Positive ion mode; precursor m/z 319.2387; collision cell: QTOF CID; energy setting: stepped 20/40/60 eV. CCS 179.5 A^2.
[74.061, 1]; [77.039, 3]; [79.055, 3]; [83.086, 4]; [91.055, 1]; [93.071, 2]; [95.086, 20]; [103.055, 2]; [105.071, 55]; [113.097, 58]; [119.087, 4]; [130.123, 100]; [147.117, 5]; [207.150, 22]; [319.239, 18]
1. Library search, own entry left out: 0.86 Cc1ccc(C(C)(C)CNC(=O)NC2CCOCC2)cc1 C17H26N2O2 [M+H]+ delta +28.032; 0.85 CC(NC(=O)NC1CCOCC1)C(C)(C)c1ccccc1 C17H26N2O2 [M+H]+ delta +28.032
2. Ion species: [M+H]+
3. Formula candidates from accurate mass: C19H30N2O2 (+2.2 ppm), C14H31ClN6 (+4.9 ppm), C12H27FN8O (+7.0 ppm), C17H29F3N2 (+9.9 ppm); 10 CHNOPSFCl formulas within 10 ppm
4. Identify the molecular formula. C19H30N2O2
5. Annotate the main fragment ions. 207.150 C12H19N2O+; 147.117 C11H15+; 130.123 C7H16NO+; 119.087 C9H11+; 113.097 C7H13O+; 105.071 C8H9+; 95.086 C7H11+; 83.086 C6H11+
6. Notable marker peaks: 77.039 = phenyl
7. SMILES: CCC1CC(NC(=O)NCc2ccccc2CC(C)C)CCO1
